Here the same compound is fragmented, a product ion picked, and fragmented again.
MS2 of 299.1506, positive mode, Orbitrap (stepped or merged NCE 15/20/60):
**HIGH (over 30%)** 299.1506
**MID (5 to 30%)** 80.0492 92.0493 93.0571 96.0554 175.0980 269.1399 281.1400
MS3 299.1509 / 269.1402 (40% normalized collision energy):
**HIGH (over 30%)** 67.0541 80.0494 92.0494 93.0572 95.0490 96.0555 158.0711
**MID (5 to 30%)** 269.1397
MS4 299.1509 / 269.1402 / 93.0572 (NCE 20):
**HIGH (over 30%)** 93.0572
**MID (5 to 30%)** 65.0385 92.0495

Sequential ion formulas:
C16H19N4O2+, minus CH2O gives C15H17N4O+, minus C9H10N3O gives C6H7N+
Adduct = [M+H]+
Formula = C16H18N4O2
Smiles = O=C(Nc1cnn(Cc2ccncc2)c1)C1CC12CCOC2
